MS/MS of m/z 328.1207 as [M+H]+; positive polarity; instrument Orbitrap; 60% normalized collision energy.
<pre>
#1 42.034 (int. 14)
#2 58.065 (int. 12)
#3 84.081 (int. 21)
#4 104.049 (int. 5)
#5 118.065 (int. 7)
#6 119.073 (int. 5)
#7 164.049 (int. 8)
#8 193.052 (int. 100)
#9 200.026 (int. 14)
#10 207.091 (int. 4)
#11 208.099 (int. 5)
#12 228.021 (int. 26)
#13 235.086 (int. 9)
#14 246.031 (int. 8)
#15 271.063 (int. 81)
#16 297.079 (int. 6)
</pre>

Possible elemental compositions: C18H18ClN3O (-1.3 ppm), C19H13N5O (+4.3 ppm), C15H19ClFN3O2 (-4.8 ppm); 22 CHNOPSFCl formulas within 5 ppm
Which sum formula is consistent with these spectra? C18H18ClN3O
Give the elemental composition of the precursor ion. C18H19ClN3O+
Which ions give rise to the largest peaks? 271.063 C15H12ClN2O+, 235.086 C15H11N2O+, 228.021 C13H7ClNO+, 200.026 C12H7ClN+, 193.052 C10H10ClN2+, 84.081 C5H10N+, 58.065 C3H8N+, 42.034 C2H4N+
How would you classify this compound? Dibenzoxazepines
Propose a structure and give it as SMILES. CN1CCN(C2=Nc3ccccc3Oc3ccc(Cl)cc32)CC1
Exam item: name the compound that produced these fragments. loxapine
